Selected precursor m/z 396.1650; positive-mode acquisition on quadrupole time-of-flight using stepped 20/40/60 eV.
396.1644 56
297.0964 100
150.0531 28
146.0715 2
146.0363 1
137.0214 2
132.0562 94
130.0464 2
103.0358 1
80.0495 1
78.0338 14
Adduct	[M+H]+
Neutral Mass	395.1569
Formula	C18H20F3N5O2
Smiles	CN(C(=O)CN1CCC(c2nc(-c3ccncc3)no2)(C(F)(F)F)C1)C1CC1
